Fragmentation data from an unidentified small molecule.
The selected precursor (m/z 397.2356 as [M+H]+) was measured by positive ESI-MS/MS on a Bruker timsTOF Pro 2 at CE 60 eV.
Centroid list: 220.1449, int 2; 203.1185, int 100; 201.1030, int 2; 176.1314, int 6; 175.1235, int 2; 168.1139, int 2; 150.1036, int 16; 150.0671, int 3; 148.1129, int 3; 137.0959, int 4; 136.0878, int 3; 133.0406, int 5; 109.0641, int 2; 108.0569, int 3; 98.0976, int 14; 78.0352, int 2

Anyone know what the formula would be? C21H28N6O2. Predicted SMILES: CC1CCN(c2ccc(C(=O)NC3CCCN(c4ccnn4C)C3=O)cn2)CC1.
